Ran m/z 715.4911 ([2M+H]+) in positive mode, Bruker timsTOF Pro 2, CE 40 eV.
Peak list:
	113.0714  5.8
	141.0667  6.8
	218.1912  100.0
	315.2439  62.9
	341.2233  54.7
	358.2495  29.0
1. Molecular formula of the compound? C21H31N3O2
2. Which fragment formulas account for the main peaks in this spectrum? 341.2233 C21H29N2O2+; 315.2439 C20H31N2O+; 218.1912 C15H24N+
3. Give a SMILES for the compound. CC(C)(C)c1ccc(C2CCN(C(=O)C3CCCN3C(N)=O)CC2)cc1
